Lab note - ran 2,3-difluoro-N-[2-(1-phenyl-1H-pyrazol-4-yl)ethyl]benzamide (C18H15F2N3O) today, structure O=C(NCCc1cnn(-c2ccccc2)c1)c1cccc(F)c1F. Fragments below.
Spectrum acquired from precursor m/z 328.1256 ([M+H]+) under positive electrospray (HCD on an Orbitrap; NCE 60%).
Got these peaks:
{"m_z": [68.0492, 91.0539, 95.0488, 104.0491, 105.0444, 115.0539, 117.0696, 130.0649, 141.0144, 141.0259, 143.0727, 144.0805, 145.0645, 155.0600, 156.0679, 171.0915], "abundance": [12, 4, 31, 29, 6, 4, 7, 14, 100, 15, 6, 17, 4, 7, 10, 34], "ann": ["", "", "", "", "", "", "", "", "C7H3F2O+", "", "", "", "", "C10H7N2+", "C10H8N2+", "C11H11N2+"]}
